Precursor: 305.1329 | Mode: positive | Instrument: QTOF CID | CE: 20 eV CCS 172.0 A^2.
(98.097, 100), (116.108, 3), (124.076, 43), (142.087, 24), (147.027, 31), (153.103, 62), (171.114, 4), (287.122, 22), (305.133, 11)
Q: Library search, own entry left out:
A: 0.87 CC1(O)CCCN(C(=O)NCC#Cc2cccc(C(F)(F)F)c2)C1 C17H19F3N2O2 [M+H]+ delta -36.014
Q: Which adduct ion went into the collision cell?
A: [M+H]+
Q: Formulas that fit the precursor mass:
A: C24H16 (+1.4 ppm), C16H20N2O2S (+3.5 ppm), C21H20S (-9.7 ppm), C15H19F3O3 (-9.9 ppm); 45 CHNOPSFCl formulas within 10 ppm
Q: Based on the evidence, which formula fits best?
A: C16H20N2O2S
Q: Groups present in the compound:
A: alcohol, urea, benzene ring, piperidine, thiophene
Q: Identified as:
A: N-[(1-benzothiophen-2-yl)methyl]-3-hydroxy-3-methylpiperidine-1-carboxamide
Q: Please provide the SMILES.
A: CC1(O)CCCN(C(=O)NCc2cc3ccccc3s2)C1
